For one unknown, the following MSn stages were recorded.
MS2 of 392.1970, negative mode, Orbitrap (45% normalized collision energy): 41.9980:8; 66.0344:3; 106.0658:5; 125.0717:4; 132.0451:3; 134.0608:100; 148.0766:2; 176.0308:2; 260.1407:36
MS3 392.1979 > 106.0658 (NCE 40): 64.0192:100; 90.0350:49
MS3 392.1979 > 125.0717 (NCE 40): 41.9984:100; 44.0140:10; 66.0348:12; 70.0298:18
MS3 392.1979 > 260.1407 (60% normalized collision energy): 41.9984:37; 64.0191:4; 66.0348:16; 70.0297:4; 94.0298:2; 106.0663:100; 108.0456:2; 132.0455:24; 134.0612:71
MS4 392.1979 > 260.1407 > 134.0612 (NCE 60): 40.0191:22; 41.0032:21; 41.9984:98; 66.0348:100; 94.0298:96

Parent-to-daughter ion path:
C23H26N3O3- -(C16H18N2O3)-> C7H8N-
C23H26N3O3- -(C17H17NO2)-> C6H9N2O-
C23H26N3O3- -(C9H8O)-> C14H18N3O2- -(C6H10N2O)-> C8H8NO-
1. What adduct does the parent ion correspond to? [M-H]-
2. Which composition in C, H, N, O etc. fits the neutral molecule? C23H27N3O3
3. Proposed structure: O=C(NC1CCN(C(=O)CCc2ccccc2)CC1)c1cc(C2CC2)[nH]c(=O)c1
